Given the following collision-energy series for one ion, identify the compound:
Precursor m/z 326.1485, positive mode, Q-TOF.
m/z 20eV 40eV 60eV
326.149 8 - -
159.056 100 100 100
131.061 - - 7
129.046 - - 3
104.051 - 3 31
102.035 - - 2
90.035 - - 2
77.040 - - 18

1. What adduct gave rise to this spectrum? [M+H]+
2. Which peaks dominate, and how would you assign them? 159.056 C9H7N2O+
3. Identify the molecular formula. C16H18F3N3O
4. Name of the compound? 1-methyl-3-[2-(trifluoromethyl)azepane-1-carbonyl]-1H-indazole
5. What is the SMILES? c12ccccc1n(C)nc2C(=O)N1CCCCCC1C(F)(F)F
